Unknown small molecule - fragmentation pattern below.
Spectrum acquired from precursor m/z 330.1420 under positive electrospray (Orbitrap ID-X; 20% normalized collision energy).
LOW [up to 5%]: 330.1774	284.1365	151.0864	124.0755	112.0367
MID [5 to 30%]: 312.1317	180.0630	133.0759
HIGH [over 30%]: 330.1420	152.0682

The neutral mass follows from [M+H]+ as 330.1420 - 1.0073 = 329.1347 Da.
With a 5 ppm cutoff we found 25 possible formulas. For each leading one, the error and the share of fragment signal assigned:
C9H20FN5O7 +0.1 ppm, 85%
C13H15N9O2 -0.4 ppm, 100%
C15H18F3N3O2 -1.2 ppm, 100%
C10H16FN9O3 -3.9 ppm, 96%
No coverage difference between C15H18F3N3O2 and C13H15N9O2 was observed; formula = C15H18F3N3O2 (-1.2 ppm, RDBE 7).
Main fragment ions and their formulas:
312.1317 C15H17F3N3O+, loss of water (H2O)
284.1365 C14H17F3N3+, loss of CH2O2
180.0630 C7H9F3NO+, loss of C8H10N2O
152.0682 C6H9F3N+, loss of C9H10N2O2
133.0759 C8H9N2+, loss of C7H10F3NO2
Which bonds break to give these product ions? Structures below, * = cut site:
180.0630 *C1CCCN(CC(F)(F)F)C1=O
It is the C15H18F3N3O2 compound drawn as N(C(=O)c1cc(CC)ccn1)C1CCCN(CC(F)(F)F)C1=O.
